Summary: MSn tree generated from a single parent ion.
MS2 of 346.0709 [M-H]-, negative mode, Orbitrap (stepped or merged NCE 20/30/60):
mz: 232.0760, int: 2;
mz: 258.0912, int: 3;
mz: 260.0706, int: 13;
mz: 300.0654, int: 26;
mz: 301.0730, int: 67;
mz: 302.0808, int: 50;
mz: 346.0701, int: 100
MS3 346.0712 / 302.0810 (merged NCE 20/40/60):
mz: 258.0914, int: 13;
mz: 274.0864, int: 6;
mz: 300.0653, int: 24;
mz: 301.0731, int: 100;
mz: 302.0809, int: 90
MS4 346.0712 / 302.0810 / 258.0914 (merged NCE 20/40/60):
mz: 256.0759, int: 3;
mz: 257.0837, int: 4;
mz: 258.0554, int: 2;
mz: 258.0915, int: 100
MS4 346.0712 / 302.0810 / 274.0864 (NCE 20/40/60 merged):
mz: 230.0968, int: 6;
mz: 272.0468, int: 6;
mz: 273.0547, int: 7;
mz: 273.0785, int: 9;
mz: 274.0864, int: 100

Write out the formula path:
C20H12NO5-, minus CO2 gives C19H12NO3-, minus CO2 gives C18H12NO-
C20H12NO5-, minus CO2 gives C19H12NO3-, minus CO gives C18H12NO2-
Elemental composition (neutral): C20H13NO5
Which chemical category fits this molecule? Organoheterocyclic compounds > Benzopyrans > 1-benzopyrans
Structure, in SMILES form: Nc1ccc2c(c1)C1(OC2=O)c2ccc(O)cc2Oc2cc(O)ccc21
Give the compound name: 6-Aminofluorescein
